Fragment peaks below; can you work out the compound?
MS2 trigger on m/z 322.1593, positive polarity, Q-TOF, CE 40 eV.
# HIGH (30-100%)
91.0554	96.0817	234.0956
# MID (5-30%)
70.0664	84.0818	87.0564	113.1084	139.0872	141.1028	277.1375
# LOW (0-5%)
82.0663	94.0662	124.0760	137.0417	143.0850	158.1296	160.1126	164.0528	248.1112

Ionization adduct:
[M+H]+
Molecular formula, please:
C16H23N3O2S
Predicted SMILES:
c1cccc(CSCC(=O)NC2CCN(CC(N)=O)CC2)c1
